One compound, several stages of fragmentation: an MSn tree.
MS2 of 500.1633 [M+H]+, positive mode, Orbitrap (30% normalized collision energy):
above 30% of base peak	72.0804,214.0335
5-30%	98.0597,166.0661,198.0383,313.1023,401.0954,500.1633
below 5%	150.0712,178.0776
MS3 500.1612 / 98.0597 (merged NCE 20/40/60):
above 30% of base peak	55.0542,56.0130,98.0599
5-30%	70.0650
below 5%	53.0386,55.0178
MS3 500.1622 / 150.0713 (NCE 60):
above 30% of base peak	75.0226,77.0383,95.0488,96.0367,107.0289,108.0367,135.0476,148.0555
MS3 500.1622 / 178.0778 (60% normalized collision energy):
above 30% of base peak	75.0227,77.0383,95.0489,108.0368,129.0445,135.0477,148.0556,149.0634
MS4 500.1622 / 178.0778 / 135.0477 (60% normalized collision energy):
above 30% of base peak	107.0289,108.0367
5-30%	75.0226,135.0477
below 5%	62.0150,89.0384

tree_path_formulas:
C23H26F4N3O3S+, minus C18H18F4N2O2S gives C5H8NO+
C23H26F4N3O3S+, minus C14H17F3N2O3S gives C9H9FN+
{"formula": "C23H25F4N3O3S", "smiles": "O=C(C(Cc1cccc(C(F)(F)F)c1)NS(=O)(=O)c1cc(F)c2c(c1)CCNC2)N1CCCC1", "name": "PFI-2"}
